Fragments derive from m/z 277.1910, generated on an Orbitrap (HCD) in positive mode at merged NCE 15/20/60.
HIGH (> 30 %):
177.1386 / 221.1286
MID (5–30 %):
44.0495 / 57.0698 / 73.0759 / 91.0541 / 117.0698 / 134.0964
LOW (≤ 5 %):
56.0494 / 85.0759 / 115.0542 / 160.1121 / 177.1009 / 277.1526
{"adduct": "[M+H]+", "neutral_mass": "276.1838", "candidate_formulas": "C16H24N2O2 (-0.2 ppm), C9H24N8S (-2.7 ppm), C11H25ClN6 (+2.9 ppm), C13H25FN2O3 (-4.3 ppm)", "formula": "C16H24N2O2", "fragments": "221.1286 C12H17N2O2+; 177.1386 C11H17N2+; 134.0964 C9H12N+; 117.0698 C9H9+; 91.0541 C7H7+; 73.0759 C3H9N2+; 57.0698 C4H9+; 44.0495 C2H6N+", "neutral_losses": "C4H8 (butene) to 221.1286, C5H8O2 (a Boc group, as isobutene + CO2) to 177.1386", "diagnostic_ions": "91.0541 = benzyl/tropylium, 57.0698 = butyl cation", "rdbe": "6", "groups": "secondary amine, carbamate, benzene ring, piperazine", "smiles": "c1ccccc1CC1CNCCN1C(=O)OC(C)(C)C", "name": "(S)-1-Boc-2-benzylpiperazine"}
